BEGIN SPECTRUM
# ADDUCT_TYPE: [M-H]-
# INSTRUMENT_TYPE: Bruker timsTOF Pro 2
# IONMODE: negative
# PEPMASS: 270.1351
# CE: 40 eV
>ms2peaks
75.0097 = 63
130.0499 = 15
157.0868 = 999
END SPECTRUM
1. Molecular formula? C13H21NO5
2. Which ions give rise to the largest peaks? 157.0868 C8H13O3-
3. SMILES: O=C(O)C1COCCN1C(=O)COC1CCCCC1
